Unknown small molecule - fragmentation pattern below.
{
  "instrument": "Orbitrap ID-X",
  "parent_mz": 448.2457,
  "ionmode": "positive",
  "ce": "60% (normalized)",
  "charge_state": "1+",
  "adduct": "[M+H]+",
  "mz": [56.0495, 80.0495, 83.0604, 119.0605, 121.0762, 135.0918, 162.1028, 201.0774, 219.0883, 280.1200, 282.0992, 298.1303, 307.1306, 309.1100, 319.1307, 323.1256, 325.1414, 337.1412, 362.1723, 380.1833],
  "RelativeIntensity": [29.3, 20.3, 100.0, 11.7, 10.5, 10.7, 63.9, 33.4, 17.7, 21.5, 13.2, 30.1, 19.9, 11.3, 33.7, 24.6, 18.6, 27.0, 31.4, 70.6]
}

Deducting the [M+H]+ adduct from the precursor gives 448.2457 - 1.0073 = 447.2384 Da.
There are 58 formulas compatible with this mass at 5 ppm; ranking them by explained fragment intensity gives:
C24H29N7O2 +0.3 ppm, 100%
C20H34FN3O7 +0.8 ppm, 97%
C24H37N3OS2 +1.4 ppm, 88%
C21H33ClF3N5 +1.7 ppm, 88%
Going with C24H29N7O2 here - most fragments fit it, +0.3 ppm off, RDBE 14.
Reading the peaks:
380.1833 C19H22N7O2+, loss of C5H8
362.1723 C19H20N7O+, loss of C5H10O
337.1412 C17H17N6O2+, loss of C7H13N
323.1256 C16H15N6O2+, loss of C8H15N
319.1307 C17H15N6O+, loss of C7H15NO
201.0774 C10H9N4O+, loss of C14H21N3O
162.1028 C9H12N3+, loss of C15H18N4O2
83.0604 C4H7N2+, loss of C20H23N5O2
56.0495 C3H6N+, loss of C21H24N6O2
Fragments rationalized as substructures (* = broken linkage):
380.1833 *n1c(=O)c(C(C)=O)c(C)c2cnc(Nc3ccc(N4CCNCC4)cn3)nc21
162.1028 *c1ccc(N2CCNCC2)cn1
83.0604 *N1CCNCC1
Conclusion: Palbociclib, C24H29N7O2, CC(=O)c1c(C)c2cnc(Nc3ccc(N4CCNCC4)cn3)nc2n(C2CCCC2)c1=O.
Into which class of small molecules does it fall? Organoheterocyclic compounds > Diazinanes > Piperazines
